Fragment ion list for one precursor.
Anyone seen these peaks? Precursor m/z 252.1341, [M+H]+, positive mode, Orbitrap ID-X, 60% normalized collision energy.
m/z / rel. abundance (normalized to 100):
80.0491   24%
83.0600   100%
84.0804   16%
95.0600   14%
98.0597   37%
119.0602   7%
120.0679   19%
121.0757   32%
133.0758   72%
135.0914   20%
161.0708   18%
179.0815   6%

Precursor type [M+H]+; M(neutral) = 252.1341 - 1.0073 = 251.1268 Da.
Considering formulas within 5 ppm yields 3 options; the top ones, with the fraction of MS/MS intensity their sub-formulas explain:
C10H19F2N3S +0.2 ppm, 42%
C12H17N3O3 -0.7 ppm, 100%
C7H18ClN7O +2.7 ppm, 48%
The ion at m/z 133.0758 discriminates the candidates: C12H17N3O3 gives C8H9N2+, while C7H18ClN7O offers no subformula.
Most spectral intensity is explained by C12H17N3O3; it sits at -0.7 ppm with RDBE 6.
The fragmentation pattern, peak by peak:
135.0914 C8H11N2+, loss of C4H7NO3
133.0758 C8H9N2+, loss of C4H9NO3
121.0757 C7H9N2+, loss of C5H9NO3
120.0679 C7H8N2+, loss of C5H10NO3
98.0597 C5H8NO+, loss of C7H10N2O2
83.0600 C4H7N2+, loss of C8H11NO3
80.0491 C5H6N+, loss of C7H12N2O3
Fragments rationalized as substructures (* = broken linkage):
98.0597 *CCC(=O)N(*)CC
83.0600 *c1nccn1C
Output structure CCN1C(=O)CCC(C(=O)O)C1c1nccn1C, formula C12H17N3O3.
Chiral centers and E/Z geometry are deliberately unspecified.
